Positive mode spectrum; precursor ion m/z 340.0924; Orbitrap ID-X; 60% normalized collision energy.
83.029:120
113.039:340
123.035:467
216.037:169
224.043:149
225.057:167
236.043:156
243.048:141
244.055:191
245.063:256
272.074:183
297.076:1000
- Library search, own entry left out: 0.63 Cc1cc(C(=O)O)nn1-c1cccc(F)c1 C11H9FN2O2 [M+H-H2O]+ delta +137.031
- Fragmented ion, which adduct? [M+H]+
- Monoisotopic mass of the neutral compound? 339.0856
- Which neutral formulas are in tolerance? C13H9F4N7 (-1.3 ppm), C7H17ClF3N7OS (-1.4 ppm), C9H15ClFN7O4 (-2.0 ppm), C18H14FN3OS (+2.8 ppm), C10H10FN9O4 (+3.4 ppm); 41 CHNOPSFCl formulas within 5 ppm
- Empirical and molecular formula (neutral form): C13H9F4N7
- Notes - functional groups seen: benzene ring, pyrimidine, trifluoromethyl, aryl fluoride
- SMILES: CNc1ncc(-c2nnnn2-c2ccc(F)cc2)c(C(F)(F)F)n1
- Compound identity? N-[5-[1-(4-fluorophenyl)-1H-tetraazol-5-yl]-4-(trifluoromethyl)-2-pyrimidinyl]-N-methylamine
